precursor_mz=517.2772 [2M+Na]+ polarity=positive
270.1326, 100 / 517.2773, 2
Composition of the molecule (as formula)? C12H17N5O. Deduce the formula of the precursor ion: C24H34N10NaO2+. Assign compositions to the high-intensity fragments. 270.1326 C12H17N5NaO+. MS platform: Bruker timsTOF Pro 2. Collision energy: 20 eV. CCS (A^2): 237.1.
